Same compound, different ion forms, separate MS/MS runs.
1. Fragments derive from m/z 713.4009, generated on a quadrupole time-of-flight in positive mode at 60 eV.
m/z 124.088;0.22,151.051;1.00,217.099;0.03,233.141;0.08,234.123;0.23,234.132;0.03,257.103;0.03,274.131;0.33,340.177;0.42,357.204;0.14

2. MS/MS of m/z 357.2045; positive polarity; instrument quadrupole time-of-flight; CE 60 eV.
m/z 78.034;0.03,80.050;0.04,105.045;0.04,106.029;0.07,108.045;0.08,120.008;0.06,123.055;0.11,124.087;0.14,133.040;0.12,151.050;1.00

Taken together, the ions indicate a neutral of 356.1968 from 713.4009 as [2M+H]+; 356.1972 from 357.2045 as [M+H]+.
formula: C18H24N6O2
fragments: from the [2M+H]+ precursor, 357.204 C18H25N6O2+, 340.177 C18H22N5O2+, 234.123 C12H16N3O2+, 151.051 C7H7N2O2+, 124.088 C6H10N3+
smiles: n1nc2n(c1C1CCCCN1C(=O)c1cc(C(N)=O)cn1C)CCCC2
